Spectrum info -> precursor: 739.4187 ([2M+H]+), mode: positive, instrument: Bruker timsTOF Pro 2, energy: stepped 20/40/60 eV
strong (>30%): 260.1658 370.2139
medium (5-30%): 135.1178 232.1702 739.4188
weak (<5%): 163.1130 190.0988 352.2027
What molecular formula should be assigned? C21H27N3O3
Assign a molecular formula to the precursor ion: C42H55N6O6+
Annotation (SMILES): O=C(Nc1cnccc1O)C1CCCN1C(=O)C12CC3CC(CC(C3)C1)C2
